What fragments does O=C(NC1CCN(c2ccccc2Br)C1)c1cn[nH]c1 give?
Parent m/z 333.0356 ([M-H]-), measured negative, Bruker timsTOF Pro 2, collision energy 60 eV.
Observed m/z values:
{92.0261, 100%} C4H2N3- | {67.0308, 45%} C3H3N2- | {78.9189, 27%} Br- | {65.0145, 5%} C3HN2- | {110.0354, 3%} C4H4N3O- | {93.0458, 3%} C5H5N2-
Collision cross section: 177.7
